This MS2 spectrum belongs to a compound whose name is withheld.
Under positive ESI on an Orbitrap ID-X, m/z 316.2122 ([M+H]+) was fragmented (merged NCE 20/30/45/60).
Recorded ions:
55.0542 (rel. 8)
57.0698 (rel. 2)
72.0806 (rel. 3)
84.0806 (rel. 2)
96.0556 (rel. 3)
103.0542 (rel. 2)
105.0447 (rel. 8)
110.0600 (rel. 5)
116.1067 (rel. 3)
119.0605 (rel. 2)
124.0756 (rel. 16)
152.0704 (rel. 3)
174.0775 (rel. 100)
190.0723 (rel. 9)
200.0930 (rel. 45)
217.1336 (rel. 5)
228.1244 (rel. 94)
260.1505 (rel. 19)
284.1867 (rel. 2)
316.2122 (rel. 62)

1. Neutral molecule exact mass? 315.2059
2. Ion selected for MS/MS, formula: C17H26N5O+
3. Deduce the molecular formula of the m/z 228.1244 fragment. C12H14N5+
4. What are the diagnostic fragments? 57.0698 = butyl cation
5. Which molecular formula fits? C17H25N5O
6. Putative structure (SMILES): COC1CCN(c2nnc(-c3ccccn3)n2CC(C)C)CC1
